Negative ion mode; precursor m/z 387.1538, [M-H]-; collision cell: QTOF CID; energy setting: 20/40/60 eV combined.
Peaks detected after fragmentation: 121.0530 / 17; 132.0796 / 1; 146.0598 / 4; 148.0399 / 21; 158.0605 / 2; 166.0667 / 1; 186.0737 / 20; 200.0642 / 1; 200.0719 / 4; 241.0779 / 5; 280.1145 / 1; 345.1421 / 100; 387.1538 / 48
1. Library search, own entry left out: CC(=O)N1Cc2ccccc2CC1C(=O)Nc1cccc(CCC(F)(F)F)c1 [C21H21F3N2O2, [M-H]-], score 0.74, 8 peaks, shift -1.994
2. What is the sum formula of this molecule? C21H22F2N2O3
3. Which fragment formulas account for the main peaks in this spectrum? 345.1421 C19H19F2N2O2-; 186.0737 C9H10F2NO-; 148.0399 C8H6NO2-
4. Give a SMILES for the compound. FC(F)COc1cc(NC(=O)C2Cc3ccccc3CN2C(C)=O)ccc1C
